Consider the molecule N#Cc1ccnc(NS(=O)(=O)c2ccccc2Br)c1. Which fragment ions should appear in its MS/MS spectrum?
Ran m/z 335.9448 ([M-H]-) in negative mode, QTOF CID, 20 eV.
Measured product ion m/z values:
strong (>30%): 78.919 [Br-] 335.947 [C12H7BrN3O2S-]
medium (5-30%): 271.982 192.057
Ion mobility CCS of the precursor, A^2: 159.8
